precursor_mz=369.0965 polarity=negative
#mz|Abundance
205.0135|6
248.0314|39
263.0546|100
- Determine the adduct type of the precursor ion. [M-H]-
- neutral_monoisotopic_mass: 370.1053
- Identify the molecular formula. C20H18O7
- What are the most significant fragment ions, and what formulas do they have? 263.0546 C13H11O6-, 248.0314 C12H8O6-, 205.0135 C10H5O5-
- Which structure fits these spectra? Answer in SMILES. COC(=O)C1(Cc2ccc(O)cc2)OC(=O)C(OC)=C1c1ccc(O)cc1
- What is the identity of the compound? 2-O-methylbutyrolactone II
- Instrument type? Orbitrap ID-X
- Energy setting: 20% (normalized)
